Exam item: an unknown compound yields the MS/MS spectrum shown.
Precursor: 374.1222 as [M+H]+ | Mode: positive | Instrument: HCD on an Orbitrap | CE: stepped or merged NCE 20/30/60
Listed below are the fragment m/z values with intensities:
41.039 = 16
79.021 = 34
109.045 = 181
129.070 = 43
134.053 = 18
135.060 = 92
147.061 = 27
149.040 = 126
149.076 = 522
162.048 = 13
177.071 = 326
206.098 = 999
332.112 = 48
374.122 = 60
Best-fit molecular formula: C20H20FNO3S. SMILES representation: CC(=O)Oc1cc2c(s1)CCN(C(C(=O)C1CC1)c1ccccc1F)C2. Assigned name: Prasugrel.
